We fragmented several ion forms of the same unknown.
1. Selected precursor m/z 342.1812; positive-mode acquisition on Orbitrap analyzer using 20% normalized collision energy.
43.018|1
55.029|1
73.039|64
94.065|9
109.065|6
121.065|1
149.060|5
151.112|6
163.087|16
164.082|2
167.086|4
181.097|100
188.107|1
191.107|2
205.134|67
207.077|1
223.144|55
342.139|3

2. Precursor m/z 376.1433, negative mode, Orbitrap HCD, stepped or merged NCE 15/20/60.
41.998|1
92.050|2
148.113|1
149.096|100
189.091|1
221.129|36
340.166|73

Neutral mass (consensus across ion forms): 341.1739 from 342.1812 as [M+H]+, 341.1739 from 376.1433 as [M+Cl]-
Question: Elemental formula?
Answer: C19H23N3O3
Question: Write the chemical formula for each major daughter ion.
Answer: from the [M+Cl]- precursor, 340.166 C19H22N3O3-, 221.129 C12H17N2O2-
Question: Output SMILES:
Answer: c1cc(C)cc(OCC(=O)NNC(=O)Nc2ccccc2)c1C(C)C
